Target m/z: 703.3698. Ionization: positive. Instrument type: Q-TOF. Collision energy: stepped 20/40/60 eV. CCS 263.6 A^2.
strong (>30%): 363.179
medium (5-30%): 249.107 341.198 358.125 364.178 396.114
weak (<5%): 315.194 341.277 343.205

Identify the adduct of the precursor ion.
[2M+Na]+
Mass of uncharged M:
340.1899
Anyone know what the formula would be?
C19H24N4O2
Product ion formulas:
363.179 C19H24N4NaO2+
